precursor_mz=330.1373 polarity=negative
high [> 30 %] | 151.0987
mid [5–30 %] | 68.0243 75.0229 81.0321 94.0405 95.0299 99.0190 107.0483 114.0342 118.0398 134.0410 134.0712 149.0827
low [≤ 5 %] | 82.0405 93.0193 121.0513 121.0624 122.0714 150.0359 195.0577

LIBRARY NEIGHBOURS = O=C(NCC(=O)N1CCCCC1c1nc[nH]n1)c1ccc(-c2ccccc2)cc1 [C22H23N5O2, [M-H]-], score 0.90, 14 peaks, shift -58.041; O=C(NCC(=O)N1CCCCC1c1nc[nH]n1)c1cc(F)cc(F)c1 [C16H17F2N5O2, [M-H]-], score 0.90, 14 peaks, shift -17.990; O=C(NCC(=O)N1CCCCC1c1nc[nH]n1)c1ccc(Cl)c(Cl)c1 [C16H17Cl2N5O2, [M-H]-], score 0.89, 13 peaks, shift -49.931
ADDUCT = [M-H]-
FORMULA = C16H18FN5O2
RDBE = 10
GROUPS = amide, benzene ring, piperidine, aryl fluoride
SMILES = O=C(NCC(=O)N1CCCCC1c1nc[nH]n1)c1cccc(F)c1
INSTRUMENT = Bruker timsTOF Pro 2
COLLISION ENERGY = 60 eV
CCS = 175.0
